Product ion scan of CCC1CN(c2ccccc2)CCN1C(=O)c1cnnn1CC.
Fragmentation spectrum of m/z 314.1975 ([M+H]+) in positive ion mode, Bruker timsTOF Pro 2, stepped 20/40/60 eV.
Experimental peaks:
77.039 [13][C6H5+] 104.050 [19][C7H6N+] 106.066 [19][C7H8N+] 118.066 [14][C8H8N+] 132.082 [31][C9H10N+] 217.134 [15][C13H17N2O+] 314.198 [100][C17H24N5O+]
CCS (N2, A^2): 179.1
